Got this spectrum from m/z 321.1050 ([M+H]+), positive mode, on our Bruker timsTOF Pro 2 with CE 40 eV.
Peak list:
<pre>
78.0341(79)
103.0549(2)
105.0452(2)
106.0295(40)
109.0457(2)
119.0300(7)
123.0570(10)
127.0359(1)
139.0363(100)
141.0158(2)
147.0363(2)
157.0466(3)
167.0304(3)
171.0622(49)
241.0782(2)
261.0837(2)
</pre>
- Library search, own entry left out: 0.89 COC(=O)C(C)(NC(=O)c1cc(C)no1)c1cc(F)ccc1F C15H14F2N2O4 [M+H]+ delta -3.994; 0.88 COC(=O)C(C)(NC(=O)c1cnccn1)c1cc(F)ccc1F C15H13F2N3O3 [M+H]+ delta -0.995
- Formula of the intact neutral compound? C16H14F2N2O3
- Annotate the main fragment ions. 171.0622 C9H9F2O+; 139.0363 C8H5F2+; 78.0341 C5H4N+
- Compound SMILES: COC(=O)C(C)(NC(=O)c1ccccn1)c1cc(F)ccc1F
